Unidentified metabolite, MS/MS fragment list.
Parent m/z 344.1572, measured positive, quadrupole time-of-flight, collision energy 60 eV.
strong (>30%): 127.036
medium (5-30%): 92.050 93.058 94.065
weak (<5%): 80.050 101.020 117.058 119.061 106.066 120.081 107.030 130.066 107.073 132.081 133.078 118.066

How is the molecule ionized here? [M+H]+. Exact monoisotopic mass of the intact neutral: 343.1496. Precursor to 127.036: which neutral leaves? C12H15N3O. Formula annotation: C19H19F2N3O. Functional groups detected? lactam, secondary amine, benzene ring, pyridine, aryl fluoride. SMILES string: O=C1CC(NCc2cccc(F)c2F)C(c2cccnc2)N1C1CC1. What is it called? (4R,5S)-1-cyclopropyl-4-{[(2,3-difluorophenyl)methyl]amino}-5-(pyridin-3-yl)pyrrolidin-2-one.
